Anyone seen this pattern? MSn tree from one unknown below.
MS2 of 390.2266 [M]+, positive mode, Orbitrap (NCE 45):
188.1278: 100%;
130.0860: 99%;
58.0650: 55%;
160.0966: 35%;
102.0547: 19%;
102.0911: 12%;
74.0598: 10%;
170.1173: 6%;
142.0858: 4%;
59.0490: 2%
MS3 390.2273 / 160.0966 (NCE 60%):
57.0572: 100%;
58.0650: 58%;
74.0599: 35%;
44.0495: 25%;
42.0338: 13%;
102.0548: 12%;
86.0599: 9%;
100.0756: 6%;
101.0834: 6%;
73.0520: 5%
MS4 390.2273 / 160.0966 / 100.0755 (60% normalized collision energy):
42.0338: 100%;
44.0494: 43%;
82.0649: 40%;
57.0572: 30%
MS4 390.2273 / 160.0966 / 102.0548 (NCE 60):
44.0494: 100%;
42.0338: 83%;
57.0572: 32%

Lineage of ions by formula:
C22H32NO5+, minus C15H18O2 gives C7H14NO3+, minus C2H4O2 gives C5H10NO+
C22H32NO5+, minus C15H18O2 gives C7H14NO3+, minus C3H6O gives C4H8NO2+
formula: C22H32NO5+
smiles: C(C(=O)OCC)[N+]1(C)CCC(OC(=O)C(O)(c2ccccc2)C2CCCC2)C1
name: Sofpironium
